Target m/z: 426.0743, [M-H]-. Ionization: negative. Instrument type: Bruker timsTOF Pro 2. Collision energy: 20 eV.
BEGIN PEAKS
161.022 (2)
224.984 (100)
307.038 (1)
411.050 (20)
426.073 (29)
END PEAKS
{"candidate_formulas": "C18H16F3N3O4S (+0.5 ppm), C12H22Cl2F3N5O2S (-1.8 ppm), C26H15F2NOS (-6.2 ppm), C15H14FN5O9 (+9.4 ppm); 260 CHNOPSFCl formulas within 10 ppm", "formula": "C18H16F3N3O4S", "smiles": "Cc1c(NS(=O)(=O)c2ccc(OC(F)(F)F)cc2)c(=O)n(-c2ccccc2)n1C"}
